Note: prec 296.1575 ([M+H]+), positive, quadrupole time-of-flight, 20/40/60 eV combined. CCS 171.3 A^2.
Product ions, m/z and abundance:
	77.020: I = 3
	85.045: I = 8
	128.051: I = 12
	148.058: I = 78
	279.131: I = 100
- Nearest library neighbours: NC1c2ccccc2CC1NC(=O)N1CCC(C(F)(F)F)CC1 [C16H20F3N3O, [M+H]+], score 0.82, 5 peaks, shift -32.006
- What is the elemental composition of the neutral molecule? C15H19F2N3O
- formula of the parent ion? C15H20F2N3O+
- Major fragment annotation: 279.131 C15H17F2N2O+; 148.058 C6H8F2NO+; 128.051 C6H7FNO+; 85.045 C5H6F+; 77.020 C3H3F2+
- Name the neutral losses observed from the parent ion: H3N (ammonia) to 279.131
- Output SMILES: NC1c2ccccc2CC1NC(=O)N1CCC(F)(F)CC1
